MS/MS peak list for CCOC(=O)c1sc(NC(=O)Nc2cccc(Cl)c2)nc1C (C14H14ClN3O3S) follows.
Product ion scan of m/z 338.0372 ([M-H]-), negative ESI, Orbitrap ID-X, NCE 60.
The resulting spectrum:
83.9909, 5;
97.9702, 5;
111.0016, 100 "C4H3N2S-";
126.0107, 7;
138.9964, 55
